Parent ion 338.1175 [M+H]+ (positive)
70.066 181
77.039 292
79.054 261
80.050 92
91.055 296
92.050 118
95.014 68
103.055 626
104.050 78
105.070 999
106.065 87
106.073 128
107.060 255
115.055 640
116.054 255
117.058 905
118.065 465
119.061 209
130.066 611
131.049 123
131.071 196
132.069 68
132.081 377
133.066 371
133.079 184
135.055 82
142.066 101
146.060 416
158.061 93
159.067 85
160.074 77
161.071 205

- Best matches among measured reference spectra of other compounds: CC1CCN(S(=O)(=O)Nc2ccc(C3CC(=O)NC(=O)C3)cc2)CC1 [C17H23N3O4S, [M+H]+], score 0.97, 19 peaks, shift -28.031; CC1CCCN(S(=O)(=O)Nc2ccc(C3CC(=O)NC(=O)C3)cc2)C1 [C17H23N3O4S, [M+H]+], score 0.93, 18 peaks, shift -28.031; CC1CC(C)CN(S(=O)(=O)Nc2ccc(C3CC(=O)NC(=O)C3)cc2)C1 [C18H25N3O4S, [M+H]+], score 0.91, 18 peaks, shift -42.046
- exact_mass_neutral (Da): 337.1096
- Candidate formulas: C15H19N3O4S (+1.8 ppm), C12H17F6NO3 (-3.1 ppm), C18H15F4NO (+3.7 ppm), C11H23F3NO3PS (+4.1 ppm); 68 CHNOPSFCl formulas within 10 ppm
- Based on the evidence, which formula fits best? C15H19N3O4S
- Assigned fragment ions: 146.060 C9H8NO+, 132.081 C9H10N+, 130.066 C9H8N+, 118.065 C8H8N+, 117.058 C8H7N+, 115.055 C9H7+, 105.070 C8H9+, 103.055 C8H7+
- Identify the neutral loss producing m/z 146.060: C6H12N2O3S
- Unsaturation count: 8
- Annotated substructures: imide; aniline nitrogen; sulfonamide; benzene ring; pyrrolidine
- Top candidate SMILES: O=C1CC(c2ccc(NS(=O)(=O)N3CCCC3)cc2)CC(=O)N1
- Which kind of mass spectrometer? Bruker timsTOF Pro 2
- CE: 60 eV
- Collision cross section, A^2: 171.3
